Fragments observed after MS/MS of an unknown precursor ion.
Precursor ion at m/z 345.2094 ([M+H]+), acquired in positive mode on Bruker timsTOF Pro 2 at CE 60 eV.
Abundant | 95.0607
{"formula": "C19H25FN4O", "smiles": "Cn1cc(CN2CCCN(C(=O)CCc3ccc(F)cc3)CC2)cn1"}
